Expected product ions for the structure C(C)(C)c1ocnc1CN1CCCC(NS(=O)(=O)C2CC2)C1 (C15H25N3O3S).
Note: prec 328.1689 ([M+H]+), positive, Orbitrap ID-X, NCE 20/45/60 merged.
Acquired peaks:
mz,intensity,formula
43.0177,9,
54.0336,9,C3H4N+
82.0283,19,C4H4NO+
84.0804,17,C5H10N+
96.0804,9,C6H10N+
124.0754,79,C7H10NO+
205.1004,10,C8H17N2O2S+
328.1685,100,C15H26N3O3S+
